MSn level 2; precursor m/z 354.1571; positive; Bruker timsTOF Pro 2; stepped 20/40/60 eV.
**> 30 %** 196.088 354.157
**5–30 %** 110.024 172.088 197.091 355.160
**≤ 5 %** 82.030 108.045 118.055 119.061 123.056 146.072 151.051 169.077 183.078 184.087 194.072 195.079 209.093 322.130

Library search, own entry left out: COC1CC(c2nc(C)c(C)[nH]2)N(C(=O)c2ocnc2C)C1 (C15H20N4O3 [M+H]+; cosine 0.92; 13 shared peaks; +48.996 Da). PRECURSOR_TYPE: [M+H]+. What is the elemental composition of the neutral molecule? C18H19N5O3. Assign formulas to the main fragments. 196.088 C12H10N3+, 172.088 C10H10N3+, 110.024 C5H4NO2+. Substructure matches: amide; methoxy; pyridine; pyrrolidine; imidazole. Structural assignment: c1ccncc1-c1c[nH]c(C2CC(OC)CN2C(=O)c2ocnc2C)n1.
